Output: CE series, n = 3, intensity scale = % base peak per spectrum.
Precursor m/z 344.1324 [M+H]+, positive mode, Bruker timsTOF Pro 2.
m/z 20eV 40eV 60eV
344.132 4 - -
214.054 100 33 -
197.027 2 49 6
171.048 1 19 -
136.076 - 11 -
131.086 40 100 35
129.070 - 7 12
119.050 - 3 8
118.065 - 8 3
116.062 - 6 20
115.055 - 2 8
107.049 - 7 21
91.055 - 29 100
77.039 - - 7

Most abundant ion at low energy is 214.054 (C9H12NO3S+); at high energy it is 91.055 (C7H7+).
{"formula": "C19H21NO3S", "smiles": "CS(=O)(=O)c1ccc(C)c(C(=O)NC2(C)Cc3ccccc3C2)c1"}
